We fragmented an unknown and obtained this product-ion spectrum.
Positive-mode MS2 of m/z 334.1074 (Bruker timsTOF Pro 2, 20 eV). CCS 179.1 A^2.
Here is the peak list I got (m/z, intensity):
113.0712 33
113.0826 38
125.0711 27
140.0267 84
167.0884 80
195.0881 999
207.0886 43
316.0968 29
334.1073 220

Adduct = [M+H]+
Precursor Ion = C15H17ClN5O2+
Fragments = 195.0881 C8H11N4O2+, 140.0267 C7H7ClN+, 113.0826 C4H9N4+
Formula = C15H16ClN5O2
Smiles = Cc1c(NC(=O)C2CC(=O)N(c3ccc(Cl)cc3)C2)nnn1C
